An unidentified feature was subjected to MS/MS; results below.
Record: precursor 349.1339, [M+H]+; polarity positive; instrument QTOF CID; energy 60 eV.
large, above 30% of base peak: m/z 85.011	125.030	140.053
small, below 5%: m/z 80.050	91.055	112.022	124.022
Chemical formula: C16H20N4O3S. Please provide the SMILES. c1(CC)nc(C(C)NC(=O)NCCc2ccc([N+](=O)[O-])cc2)cs1.
